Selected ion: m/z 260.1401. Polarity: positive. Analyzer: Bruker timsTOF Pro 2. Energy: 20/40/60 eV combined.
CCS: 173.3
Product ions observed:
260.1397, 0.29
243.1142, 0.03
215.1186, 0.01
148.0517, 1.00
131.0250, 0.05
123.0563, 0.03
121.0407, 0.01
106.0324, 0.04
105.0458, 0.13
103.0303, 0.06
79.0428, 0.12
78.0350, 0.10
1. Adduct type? [M+H]+
2. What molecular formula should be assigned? C14H17N3O2
3. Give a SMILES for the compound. CC1(C)CC(c2noc(-c3cccnc3)n2)CCO1
